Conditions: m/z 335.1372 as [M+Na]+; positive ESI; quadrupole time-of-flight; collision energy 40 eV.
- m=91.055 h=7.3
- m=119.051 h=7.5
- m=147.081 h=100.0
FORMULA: C18H20N2O3
FRAGMENTS: 147.081 C10H11O+, 119.051 C8H7O+, 91.055 C7H7+
SMILES: CC1Cc2cc(CNC(=O)c3noc4c3CCCC4)ccc2O1
